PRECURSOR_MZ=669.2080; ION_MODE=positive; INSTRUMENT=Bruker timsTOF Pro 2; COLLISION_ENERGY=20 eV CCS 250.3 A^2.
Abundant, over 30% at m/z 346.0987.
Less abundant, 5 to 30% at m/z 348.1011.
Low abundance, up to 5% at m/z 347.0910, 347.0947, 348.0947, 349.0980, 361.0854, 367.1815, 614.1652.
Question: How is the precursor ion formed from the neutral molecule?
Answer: [2M+Na]+
Question: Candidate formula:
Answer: C15H18FN3O2S
Question: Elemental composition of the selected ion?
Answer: C30H36F2N6NaO4S2+
